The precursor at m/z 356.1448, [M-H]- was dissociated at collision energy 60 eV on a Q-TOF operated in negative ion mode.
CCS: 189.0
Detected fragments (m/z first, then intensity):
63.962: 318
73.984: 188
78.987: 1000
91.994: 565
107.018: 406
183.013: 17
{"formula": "C16H24FN3O3S", "name": "N-{2-[4-(4-fluorophenyl)piperazin-1-yl]ethyl}-2-methanesulfonylpropanamide", "smiles": "S(C)(=O)(=O)C(C)C(=O)NCCN1CCN(c2ccc(F)cc2)CC1"}
